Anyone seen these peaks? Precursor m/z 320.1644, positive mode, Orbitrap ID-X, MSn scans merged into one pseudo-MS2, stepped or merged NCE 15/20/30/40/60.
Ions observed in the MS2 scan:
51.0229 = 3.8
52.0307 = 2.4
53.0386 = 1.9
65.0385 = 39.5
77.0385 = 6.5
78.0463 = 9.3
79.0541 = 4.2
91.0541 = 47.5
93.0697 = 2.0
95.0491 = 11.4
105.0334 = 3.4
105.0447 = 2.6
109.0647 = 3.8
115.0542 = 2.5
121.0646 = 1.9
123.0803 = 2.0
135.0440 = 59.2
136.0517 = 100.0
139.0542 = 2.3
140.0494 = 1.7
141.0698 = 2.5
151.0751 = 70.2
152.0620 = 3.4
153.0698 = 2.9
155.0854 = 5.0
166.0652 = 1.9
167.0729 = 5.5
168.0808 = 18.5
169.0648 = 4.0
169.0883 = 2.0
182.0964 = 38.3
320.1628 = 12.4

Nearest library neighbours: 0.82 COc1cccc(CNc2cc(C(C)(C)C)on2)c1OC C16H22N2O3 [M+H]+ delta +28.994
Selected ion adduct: [M+H]+
Molecular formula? C21H21NO2
Which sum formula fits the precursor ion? C21H22NO2+
The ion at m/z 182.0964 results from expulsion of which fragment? C8H10O2
Any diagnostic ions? 91.0541 = benzyl/tropylium, 77.0385 = phenyl
Please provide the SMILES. COc1cccc(CNc2ccc3c4c(cccc24)CC3)c1OC
